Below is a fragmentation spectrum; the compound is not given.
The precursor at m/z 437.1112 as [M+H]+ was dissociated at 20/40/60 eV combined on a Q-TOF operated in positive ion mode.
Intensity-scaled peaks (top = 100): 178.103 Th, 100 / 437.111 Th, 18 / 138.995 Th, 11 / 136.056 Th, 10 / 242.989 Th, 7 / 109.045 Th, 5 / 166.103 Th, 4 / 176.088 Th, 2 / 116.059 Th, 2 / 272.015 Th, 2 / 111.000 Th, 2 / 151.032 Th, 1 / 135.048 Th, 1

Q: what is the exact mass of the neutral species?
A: 436.1024
Q: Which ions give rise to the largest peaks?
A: 242.989 C10H8ClO3S+, 178.103 C11H13FN+, 166.103 C10H13FN+, 136.056 C8H7FN+, 109.045 C7H6F+
Q: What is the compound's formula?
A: C21H22ClFN2O3S
Q: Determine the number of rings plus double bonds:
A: 11
Q: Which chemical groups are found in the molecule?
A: amide, aniline nitrogen, benzene ring, pyrrolidine, aryl fluoride, aryl chloride
Q: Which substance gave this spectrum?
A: 1-(4-chlorobenzenesulfonyl)-N-{[2-fluoro-6-(pyrrolidin-1-yl)phenyl]methyl}cyclopropane-1-carboxamide
Q: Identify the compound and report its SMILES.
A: O=C(NCc1c(F)cccc1N1CCCC1)C1(S(=O)(=O)c2ccc(Cl)cc2)CC1
